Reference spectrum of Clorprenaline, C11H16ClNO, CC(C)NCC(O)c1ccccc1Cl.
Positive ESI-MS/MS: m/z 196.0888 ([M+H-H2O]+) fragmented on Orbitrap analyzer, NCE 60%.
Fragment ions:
# LARGE [> 30 %]
86.0034, 91.0540 [C7H7+], 118.0650 [C8H8N+], 119.0728 [C8H9N+]
# MEDIUM [5–30 %]
41.0385 [C3H5+], 43.0542 [C3H7+], 117.0572 [C8H7N+], 154.0418 [C8H9ClN+]
# SMALL [≤ 5 %]
102.0463 [C8H6+], 104.0496 [C7H6N+], 137.0153 [C8H6Cl+]
